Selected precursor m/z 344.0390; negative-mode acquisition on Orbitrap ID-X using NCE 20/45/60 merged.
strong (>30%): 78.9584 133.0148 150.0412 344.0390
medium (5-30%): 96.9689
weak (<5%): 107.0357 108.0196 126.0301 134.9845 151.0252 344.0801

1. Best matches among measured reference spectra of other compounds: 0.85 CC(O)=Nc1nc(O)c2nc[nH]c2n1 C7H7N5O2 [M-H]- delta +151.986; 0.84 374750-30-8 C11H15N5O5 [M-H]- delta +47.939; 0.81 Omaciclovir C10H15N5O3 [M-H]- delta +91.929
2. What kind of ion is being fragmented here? [M-H]-
3. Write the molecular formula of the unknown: C10H12N5O7P
4. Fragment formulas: 107.0357 C4H3N4-, 96.9689 H2O4P-, 78.9584 O3P-
5. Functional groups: alcohol, phosphate, guanidine
6. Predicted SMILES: N1=CN(C2OC3COP(=O)(O)OC3C2O)C2=NC(N)=NC(=O)C12
